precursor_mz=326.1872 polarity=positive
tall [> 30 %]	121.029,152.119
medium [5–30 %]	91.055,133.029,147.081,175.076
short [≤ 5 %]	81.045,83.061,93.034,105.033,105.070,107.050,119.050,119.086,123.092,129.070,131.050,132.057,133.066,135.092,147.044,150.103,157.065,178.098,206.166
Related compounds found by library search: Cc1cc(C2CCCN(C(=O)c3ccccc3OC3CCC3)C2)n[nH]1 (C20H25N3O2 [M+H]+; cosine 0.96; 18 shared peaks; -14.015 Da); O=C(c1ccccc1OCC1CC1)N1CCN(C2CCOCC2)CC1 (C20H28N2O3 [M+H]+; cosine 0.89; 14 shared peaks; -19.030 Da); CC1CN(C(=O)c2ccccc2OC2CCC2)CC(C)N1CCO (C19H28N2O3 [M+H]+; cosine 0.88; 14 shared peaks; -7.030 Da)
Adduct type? [M+H]+
Q: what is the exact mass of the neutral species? 325.1790
Deduce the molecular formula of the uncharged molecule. C19H23N3O2
Resolved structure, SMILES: O=C(c1ccccc1OC1CCC1)N1CCCC(c2ccn[nH]2)C1
Putative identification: 1-(2-cyclobutoxybenzoyl)-3-(1H-pyrazol-5-yl)piperidine
Instrument: Bruker timsTOF Pro 2
Which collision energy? 40 eV
CCS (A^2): 176.3
